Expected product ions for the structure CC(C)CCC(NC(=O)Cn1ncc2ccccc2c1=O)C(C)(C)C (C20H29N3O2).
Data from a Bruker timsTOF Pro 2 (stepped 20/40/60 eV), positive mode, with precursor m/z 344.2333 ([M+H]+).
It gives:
strong (>30%): 159.0561 187.0509
medium (5-30%): 132.0453 344.2337 104.0501
CCS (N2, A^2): 188.5
